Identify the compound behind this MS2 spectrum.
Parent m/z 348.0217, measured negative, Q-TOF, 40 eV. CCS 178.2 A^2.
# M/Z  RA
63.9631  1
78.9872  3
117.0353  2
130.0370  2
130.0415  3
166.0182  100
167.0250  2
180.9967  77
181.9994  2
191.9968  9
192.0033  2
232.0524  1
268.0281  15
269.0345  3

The [M-H]- assignment implies a neutral mass of 348.0217 + 1.0073 = 349.0290 Da.
Elemental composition C15H12ClN3O3S (+0.5 ppm, RDBE 11), picked from 118 formulas within 10 ppm.
Assigned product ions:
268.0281 C14H7ClN3O-, loss of CH4O2S
191.9968 C8H3ClN3O-, loss of C7H8O2S
180.9967 C8H5O3S-, loss of C7H6ClN3
166.0182 C7H5ClN3-, loss of C8H6O3S
Proposed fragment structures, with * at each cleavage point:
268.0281 *c1ccccc1C(=O)Nc1nc2ccc(Cl)cc2[nH]1
191.9968 *C(=O)Nc1nc2ccc(Cl)cc2[nH]1
180.9967 *C(=O)c1ccccc1S(C)(=O)=O
166.0182 *Nc1nc2ccc(Cl)cc2[nH]1
The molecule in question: N-(6-chloro-1H-1,3-benzodiazol-2-yl)-2-methanesulfonylbenzamide (C15H12ClN3O3S), SMILES CS(=O)(=O)c1ccccc1C(=O)Nc1nc2ccc(Cl)cc2[nH]1.
